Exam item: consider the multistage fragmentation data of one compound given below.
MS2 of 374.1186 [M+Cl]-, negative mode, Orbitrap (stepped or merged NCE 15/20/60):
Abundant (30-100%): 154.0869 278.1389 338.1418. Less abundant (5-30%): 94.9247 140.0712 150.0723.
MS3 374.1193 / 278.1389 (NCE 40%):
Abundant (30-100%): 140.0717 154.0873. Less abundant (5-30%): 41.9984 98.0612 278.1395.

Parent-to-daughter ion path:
C18H18ClFN5O-, minus C2H2ClFO gives C16H16N5-
1. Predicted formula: C18H18FN5O
2. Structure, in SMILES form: Cn1cc(-c2nn(C)cc2C(=O)Nc2ccc(F)c(C3CC3)c2)cn1
